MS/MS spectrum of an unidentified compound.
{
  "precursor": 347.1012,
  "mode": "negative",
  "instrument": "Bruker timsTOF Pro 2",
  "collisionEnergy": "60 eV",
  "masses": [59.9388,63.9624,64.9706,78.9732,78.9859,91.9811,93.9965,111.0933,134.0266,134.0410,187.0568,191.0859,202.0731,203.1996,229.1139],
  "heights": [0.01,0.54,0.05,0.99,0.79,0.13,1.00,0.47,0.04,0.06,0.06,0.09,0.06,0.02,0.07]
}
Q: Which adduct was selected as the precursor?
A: [M-H]-
Q: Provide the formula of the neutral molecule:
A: C15H22ClFN2O2S
Q: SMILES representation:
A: CC(c1ccc(F)c(Cl)c1)N1CCC(CNS(C)(=O)=O)CC1
